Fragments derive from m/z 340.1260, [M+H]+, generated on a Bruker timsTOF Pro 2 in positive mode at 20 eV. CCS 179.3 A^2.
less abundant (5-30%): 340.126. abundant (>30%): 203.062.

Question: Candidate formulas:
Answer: C21H19ClFN (-0.8 ppm), C19H15F2N3O (+1.2 ppm), C13H17N5O6 (+2.5 ppm), C7H18F4N7O2P (-2.5 ppm); 63 CHNOPSFCl formulas within 10 ppm
Question: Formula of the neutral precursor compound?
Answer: C19H15F2N3O
Question: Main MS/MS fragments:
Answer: 203.062 C11H8FN2O+
Question: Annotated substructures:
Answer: amide; benzene ring; pyrazole; aryl fluoride
Question: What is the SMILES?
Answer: Cc1cc(C(=O)N2CCc3cc(F)ccc32)nn1-c1ccc(F)cc1
